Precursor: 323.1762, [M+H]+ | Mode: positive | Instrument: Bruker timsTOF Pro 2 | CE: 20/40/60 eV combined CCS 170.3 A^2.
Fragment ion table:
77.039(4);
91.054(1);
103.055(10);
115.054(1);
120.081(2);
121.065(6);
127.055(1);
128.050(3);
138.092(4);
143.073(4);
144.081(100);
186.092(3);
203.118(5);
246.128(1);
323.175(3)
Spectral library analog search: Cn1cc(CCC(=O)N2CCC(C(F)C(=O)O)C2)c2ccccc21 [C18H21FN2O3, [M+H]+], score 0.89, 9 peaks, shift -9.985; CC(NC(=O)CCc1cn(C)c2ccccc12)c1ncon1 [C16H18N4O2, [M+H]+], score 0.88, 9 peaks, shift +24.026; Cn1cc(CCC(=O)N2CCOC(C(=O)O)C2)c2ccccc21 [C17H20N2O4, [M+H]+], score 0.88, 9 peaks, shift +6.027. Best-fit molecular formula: C20H22N2O2. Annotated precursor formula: C20H23N2O2+. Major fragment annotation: 203.118 C12H15N2O+; 186.092 C12H12NO+; 144.081 C10H10N+; 143.073 C10H9N+; 138.092 C8H12NO+; 121.065 C8H9O+; 103.055 C8H7+; 77.039 C6H5+. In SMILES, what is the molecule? c1(C(CO)NC(=O)CCc2cn(C)c3ccccc23)ccccc1.
